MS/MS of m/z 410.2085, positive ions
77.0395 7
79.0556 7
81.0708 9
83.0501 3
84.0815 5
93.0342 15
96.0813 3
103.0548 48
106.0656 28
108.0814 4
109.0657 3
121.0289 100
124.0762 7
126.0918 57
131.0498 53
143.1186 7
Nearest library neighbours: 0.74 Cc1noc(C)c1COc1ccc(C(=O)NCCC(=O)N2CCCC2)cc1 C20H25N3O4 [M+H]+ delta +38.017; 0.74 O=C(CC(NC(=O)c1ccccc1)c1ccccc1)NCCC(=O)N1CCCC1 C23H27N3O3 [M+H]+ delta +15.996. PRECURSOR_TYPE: [M+H]+. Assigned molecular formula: C23H27N3O4. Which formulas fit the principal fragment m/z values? 131.0498 C9H7O+; 126.0918 C7H12NO+; 124.0762 C7H10NO+; 121.0289 C7H5O2+; 106.0656 C7H8N+; 103.0548 C8H7+; 93.0342 C6H5O+; 81.0708 C6H9+. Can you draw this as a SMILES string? NC(=O)CC1CCCN(C(=O)CC(NC(=O)c2ccc(O)cc2)c2ccccc2)C1. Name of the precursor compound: N-{3-[3-(carbamoylmethyl)piperidin-1-yl]-3-oxo-1-phenylpropyl}-4-hydroxybenzamide. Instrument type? Bruker timsTOF Pro 2. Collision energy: 60 eV. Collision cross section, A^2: 203.3.
